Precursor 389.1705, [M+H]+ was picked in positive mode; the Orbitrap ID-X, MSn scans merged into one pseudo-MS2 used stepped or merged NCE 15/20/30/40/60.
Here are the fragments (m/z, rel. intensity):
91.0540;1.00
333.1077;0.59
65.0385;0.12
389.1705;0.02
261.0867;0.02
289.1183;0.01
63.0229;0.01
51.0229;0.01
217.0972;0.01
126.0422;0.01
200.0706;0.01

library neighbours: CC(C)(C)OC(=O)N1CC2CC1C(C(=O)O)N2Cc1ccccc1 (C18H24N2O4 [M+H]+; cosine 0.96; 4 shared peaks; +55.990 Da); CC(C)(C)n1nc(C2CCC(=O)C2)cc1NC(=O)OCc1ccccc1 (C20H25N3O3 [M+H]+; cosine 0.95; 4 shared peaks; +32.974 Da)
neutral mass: 388.1634
candidate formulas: C15H31Cl2FN4S (+0.4 ppm), C20H24N2O6 (-0.5 ppm), C16H21ClN10 (-1.8 ppm), C12H27F2N6O2PS (+2.7 ppm); 54 CHNOPSFCl formulas within 5 ppm
formula: C20H24N2O6
neutral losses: C4H8 (butene) to 333.1077
smiles: C(Oc1c(C(=O)OCC)n(NC(=O)OC(C)(C)C)ccc1=O)c1ccccc1
